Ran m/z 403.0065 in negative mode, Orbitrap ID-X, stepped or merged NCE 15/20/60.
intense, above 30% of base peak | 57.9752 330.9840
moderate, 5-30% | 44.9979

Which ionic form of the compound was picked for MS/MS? [M-H]-
Molecular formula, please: C17H12N2O6S2
Elemental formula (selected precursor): C17H11N2O6S2-
Peak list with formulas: 330.9840 C14H7N2O4S2-; 57.9752 CNS-; 44.9979 CHO2-
Please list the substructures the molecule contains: carboxylic acid, lactam, nitro, thioether, benzene ring, furan
Putative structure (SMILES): S=C1SC(=Cc2ccc(-c3ccc([N+](=O)[O-])cc3)o2)C(=O)N1CCC(=O)O
